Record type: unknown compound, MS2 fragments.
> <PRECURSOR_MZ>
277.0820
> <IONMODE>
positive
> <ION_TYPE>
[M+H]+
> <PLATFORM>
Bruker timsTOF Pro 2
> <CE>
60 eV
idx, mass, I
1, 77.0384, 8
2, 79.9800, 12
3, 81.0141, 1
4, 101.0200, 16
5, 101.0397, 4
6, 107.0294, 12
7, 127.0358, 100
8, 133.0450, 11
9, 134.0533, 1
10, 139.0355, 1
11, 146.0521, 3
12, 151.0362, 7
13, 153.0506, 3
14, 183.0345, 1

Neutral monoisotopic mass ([M+H]+): 277.0820 - 1.0073 = 276.0747 Da
Accurate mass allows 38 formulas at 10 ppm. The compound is C11H14F2N2O2S (+1.2 ppm, 5 rings plus double bonds).
Fragment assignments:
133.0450 C9H6F+, loss of C2H9FN2O2S
127.0358 C7H5F2+, loss of C4H10N2O2S
107.0294 C7H4F+, loss of C4H11FN2O2S
79.9800 H2NO2S+, loss of C11H13F2N
77.0384 C6H5+, loss of C5H10F2N2O2S; phenyl
Substructures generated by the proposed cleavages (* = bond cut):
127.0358 *C(*)c1cc(F)ccc1F
79.9800 *S(N)(=O)=O
Verdict: 3-(2,5-difluorophenyl)piperidine-1-sulfonamide, formula C11H14F2N2O2S, SMILES NS(=O)(=O)N1CCCC(c2cc(F)ccc2F)C1.
